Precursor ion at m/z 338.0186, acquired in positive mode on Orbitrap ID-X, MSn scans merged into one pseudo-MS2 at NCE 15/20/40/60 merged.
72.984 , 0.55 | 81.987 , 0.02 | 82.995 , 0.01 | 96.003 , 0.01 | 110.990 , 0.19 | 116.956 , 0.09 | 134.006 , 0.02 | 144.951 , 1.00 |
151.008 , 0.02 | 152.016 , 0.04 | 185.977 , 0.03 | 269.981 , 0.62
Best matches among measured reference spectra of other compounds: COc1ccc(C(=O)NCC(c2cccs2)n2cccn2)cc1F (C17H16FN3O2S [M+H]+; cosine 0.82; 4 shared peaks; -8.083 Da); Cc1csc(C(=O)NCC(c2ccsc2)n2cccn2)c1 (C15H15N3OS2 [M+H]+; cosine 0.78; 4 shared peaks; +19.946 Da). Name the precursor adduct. [M+H]+. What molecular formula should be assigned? C14H12ClN3OS2. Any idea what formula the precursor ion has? C14H13ClN3OS2+. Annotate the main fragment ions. 269.981 C11H9ClNOS2+, 152.016 C7H6NOS+, 144.951 C5H2ClOS+, 116.956 C4H2ClS+, 110.990 C5H3OS+. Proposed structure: c1ccn(C(CNC(=O)c2ccc(Cl)s2)c2cccs2)n1.
